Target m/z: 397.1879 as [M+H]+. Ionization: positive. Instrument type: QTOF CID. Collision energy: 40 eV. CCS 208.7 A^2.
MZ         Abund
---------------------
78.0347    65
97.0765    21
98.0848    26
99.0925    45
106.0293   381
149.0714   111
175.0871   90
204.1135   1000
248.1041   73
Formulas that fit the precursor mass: C22H20N8 (-1.2 ppm), C21H24N4O4 (+2.2 ppm), C13H28F4N4O3S (-3.0 ppm), C18H34ClFN2S2 (-7.5 ppm), C13H23F3N8O3 (-9.8 ppm); 100 CHNOPSFCl formulas within 10 ppm
Write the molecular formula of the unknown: C21H24N4O4
Give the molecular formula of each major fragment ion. 204.1135 C11H14N3O+; 149.0714 C8H9N2O+; 106.0293 C6H4NO+
Present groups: carboxylic acid, amide, tertiary amine, benzene ring, pyridine, piperazine
Which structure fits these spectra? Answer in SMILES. CCc1ccccc1NC(=O)CN1CCN(C(=O)c2ccc(C(=O)O)nc2)CC1
